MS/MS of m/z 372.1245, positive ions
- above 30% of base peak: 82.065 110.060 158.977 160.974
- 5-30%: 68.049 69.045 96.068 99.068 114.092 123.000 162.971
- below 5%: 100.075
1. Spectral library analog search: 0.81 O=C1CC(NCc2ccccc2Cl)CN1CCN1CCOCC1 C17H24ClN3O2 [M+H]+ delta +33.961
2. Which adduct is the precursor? [M+H]+
3. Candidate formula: C17H23Cl2N3O2
4. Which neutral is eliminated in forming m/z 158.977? C10H19N3O2
5. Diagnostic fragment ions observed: 100.075 = methylene-morpholinium
6. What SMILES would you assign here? O=C1CC(NCc2cccc(Cl)c2Cl)CN1CCN1CCOCC1
7. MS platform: Bruker timsTOF Pro 2
8. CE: 60 eV
9. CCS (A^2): 179.5
